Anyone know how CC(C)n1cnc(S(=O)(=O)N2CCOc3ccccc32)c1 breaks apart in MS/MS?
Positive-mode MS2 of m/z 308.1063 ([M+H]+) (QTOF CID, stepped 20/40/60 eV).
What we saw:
135.069 [1.00] = C8H9NO+
120.045 [0.36] = C7H6NO+
308.107 [0.19] = C14H18N3O3S+
134.061 [0.09] = C8H8NO+
106.066 [0.05] = C7H8N+
93.035 [0.02] = C6H5O+
111.093 [0.02] = C6H11N2+
Ion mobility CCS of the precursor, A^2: 165.5
